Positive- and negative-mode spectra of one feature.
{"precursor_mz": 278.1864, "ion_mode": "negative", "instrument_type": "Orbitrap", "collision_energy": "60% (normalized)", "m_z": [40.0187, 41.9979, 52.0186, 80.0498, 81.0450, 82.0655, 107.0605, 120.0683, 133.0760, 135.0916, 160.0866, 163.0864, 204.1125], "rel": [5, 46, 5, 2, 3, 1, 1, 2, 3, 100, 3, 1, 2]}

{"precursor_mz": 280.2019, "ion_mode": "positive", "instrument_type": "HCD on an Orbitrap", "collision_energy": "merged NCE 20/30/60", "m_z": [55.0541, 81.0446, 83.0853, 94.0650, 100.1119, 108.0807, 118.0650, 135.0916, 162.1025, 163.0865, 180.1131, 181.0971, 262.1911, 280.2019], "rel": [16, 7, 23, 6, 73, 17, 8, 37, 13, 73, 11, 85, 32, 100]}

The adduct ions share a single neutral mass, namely 279.1937 from 278.1864 as [M-H]-; 279.1946 from 280.2019 as [M+H]+.
1. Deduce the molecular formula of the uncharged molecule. C15H25N3O2
2. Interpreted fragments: from the [M+H]+ precursor, 262.1911 C15H24N3O+; 163.0865 C9H11N2O+; 135.0916 C8H11N2+; 100.1119 C6H14N+; 83.0853 C6H11+
3. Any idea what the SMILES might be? CCC(C)C(CO)NC(=O)c1n[nH]c2c1CCCCC2
